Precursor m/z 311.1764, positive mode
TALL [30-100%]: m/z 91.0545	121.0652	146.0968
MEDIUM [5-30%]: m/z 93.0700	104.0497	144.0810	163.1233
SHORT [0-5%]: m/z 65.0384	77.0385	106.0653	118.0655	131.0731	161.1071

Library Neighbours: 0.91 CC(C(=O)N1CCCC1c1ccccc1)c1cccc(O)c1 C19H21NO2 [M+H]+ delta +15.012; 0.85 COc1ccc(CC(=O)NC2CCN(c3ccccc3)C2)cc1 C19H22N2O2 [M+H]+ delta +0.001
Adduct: [M+H]+
Formula: C19H22N2O2
Fragments: 163.1233 C10H15N2+; 146.0968 C10H12N+; 144.0810 C10H10N+; 121.0652 C8H9O+; 106.0653 C7H8N+; 104.0497 C7H6N+; 93.0700 C7H9+; 91.0545 C7H7+
Diagnostic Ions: 91.0545 = benzyl/tropylium, 77.0385 = phenyl
Groups: amide, methoxy, aniline nitrogen, benzene ring, pyrrolidine
Smiles: COc1ccccc1CC(=O)NC1CCN(c2ccccc2)C1
Instrument: Bruker timsTOF Pro 2
Collision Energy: 40 eV
Ccs: 175.7
